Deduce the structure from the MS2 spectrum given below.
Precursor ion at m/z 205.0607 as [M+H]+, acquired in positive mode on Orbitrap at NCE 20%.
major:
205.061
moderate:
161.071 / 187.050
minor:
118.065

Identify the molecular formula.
C10H8N2O3
Annotated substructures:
carboxylic acid, benzene ring, imidazole
2D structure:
O=C(O)c1ccc(-n2cc[nH]c2=O)cc1
Library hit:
4-(2-oxo-2,3-dihydro-1H-imidazol-1-yl)benzoic acid
